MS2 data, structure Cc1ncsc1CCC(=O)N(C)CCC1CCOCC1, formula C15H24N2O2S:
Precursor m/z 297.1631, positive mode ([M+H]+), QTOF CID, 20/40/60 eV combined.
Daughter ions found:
dominant (over 30%): 297.164, 112.022. intermediate (5 to 30%): 154.032, 113.096, 144.139, 126.038. minor (up to 5%): 85.011, 95.086.
Ion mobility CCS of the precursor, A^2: 163.9
